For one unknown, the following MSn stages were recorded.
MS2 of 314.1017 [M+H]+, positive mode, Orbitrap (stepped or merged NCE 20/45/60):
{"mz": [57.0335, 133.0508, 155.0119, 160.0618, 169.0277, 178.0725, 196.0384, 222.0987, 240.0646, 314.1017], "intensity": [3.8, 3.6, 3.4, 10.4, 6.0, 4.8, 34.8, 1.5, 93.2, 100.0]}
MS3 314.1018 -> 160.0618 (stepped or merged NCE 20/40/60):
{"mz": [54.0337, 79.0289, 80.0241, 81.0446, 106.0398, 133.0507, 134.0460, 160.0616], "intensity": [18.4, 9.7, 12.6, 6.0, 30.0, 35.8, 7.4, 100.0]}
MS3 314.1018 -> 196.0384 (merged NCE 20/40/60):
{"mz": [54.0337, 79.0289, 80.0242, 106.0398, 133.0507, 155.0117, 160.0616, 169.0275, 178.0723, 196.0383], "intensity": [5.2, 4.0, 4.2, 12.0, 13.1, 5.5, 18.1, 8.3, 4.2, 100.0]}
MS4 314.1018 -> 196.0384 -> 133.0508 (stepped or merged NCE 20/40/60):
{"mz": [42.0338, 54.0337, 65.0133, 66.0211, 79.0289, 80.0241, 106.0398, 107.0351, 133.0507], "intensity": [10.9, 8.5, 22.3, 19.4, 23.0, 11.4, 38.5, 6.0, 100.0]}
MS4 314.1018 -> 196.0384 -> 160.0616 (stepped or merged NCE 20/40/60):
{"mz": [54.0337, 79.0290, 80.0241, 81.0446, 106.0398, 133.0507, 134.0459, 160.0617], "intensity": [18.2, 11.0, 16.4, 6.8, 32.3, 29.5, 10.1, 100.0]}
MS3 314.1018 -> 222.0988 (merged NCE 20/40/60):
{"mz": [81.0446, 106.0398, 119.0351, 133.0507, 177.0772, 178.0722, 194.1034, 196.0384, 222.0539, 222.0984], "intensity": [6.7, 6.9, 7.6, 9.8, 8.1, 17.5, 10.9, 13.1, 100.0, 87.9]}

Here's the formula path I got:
C12H17ClN5O3+ -(C5H11ClO3)-> C7H6N5+
C12H17ClN5O3+ -(C5H10O3)-> C7H7ClN5+ -(CH2ClN)-> C6H5N4+
C12H17ClN5O3+ -(C5H10O3)-> C7H7ClN5+ -(ClH)-> C7H6N5+
C12H17ClN5O3+ -(C3H5ClO)-> C9H12N5O2+
- What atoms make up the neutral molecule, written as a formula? C12H16ClN5O3
- Canonical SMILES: OCC(O)Cn1cnc(Cl)c2nc(N3CCOCC3)nc1-2
- Identity: 3-[6-chloro-8-(4-morpholinyl)-3H-purin-3-yl]-1,2-propanediol
